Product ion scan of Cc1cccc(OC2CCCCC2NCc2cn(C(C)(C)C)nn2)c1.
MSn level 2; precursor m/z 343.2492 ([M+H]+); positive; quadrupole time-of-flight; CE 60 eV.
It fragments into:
77.039|0.460 C6H5+
79.054|0.705 C6H7+
81.070|1.000 C6H9+
91.054|0.842 C7H7+
94.065|0.535 C6H8N+
98.097|0.477 C6H12N+
106.066|0.960 C7H8N+
134.096|0.901 C9H12N+
Collision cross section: 195.8
